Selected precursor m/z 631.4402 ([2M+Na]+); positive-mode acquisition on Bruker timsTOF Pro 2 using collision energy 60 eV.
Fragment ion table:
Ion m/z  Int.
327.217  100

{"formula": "C17H28N4O", "fragments": "327.217 C17H28N4NaO+"}
